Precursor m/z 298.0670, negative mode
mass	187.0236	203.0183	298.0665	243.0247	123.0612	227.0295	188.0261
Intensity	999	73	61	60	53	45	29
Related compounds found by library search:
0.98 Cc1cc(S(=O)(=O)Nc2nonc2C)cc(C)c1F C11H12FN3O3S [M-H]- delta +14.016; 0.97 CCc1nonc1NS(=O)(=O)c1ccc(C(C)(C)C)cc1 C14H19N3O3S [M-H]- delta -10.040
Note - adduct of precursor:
[M-H]-
Monoisotopic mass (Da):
299.0740
Deduce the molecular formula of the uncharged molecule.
C12H14FN3O3S
Which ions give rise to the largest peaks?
187.0236 C8H8FO2S-; 123.0612 C8H8F-
Can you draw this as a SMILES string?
CCc1nonc1NS(=O)(=O)c1cc(C)c(F)c(C)c1
Instrument:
Bruker timsTOF Pro 2
Which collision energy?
20 eV
Collision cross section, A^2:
166.9
